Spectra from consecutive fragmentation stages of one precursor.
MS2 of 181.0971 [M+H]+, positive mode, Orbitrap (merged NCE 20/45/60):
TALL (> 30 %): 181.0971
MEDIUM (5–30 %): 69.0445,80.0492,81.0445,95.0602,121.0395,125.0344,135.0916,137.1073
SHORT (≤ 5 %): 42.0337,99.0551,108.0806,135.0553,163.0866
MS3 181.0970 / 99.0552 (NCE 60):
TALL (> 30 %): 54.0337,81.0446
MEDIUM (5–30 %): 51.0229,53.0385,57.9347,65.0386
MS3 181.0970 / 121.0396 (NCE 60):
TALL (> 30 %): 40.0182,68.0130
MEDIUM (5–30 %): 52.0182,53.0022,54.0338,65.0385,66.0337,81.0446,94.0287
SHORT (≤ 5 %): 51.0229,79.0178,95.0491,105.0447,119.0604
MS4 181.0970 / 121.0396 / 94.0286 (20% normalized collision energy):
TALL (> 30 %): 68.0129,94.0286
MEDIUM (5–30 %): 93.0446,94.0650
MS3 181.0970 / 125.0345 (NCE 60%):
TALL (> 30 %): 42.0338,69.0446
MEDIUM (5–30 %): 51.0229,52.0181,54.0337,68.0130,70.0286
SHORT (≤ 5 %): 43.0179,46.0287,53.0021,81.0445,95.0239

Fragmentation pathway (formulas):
C9H13N2O2+, minus C5H6O gives C4H7N2O+
C9H13N2O2+, minus C3H8O gives C6H5N2O+, minus CHN gives C5H4NO+
C9H13N2O2+, minus C4H8 gives C5H5N2O2+
FORMULA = C9H12N2O2
SMILES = CC1CCn2ncc(C(=O)O)c2C1
